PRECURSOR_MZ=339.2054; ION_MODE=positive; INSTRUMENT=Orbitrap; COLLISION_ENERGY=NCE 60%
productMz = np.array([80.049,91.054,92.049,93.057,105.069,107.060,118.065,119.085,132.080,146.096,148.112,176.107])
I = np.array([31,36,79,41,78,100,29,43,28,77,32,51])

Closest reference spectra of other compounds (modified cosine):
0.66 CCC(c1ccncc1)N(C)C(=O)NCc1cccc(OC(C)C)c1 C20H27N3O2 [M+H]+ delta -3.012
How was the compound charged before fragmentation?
[M+H]+
Which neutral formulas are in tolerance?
C19H25F3N2 (+3.4 ppm), C21H26N2O2 (-3.9 ppm), C17H22N8 (+4.1 ppm), C13H27FN4O5 (+4.7 ppm); 16 CHNOPSFCl formulas within 5 ppm
Formula:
C21H26N2O2
Structurally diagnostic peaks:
91.054 = benzyl/tropylium
Proposed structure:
Cc1ccccc1CCC(=O)NC(c1cccnc1)C1CCOCC1
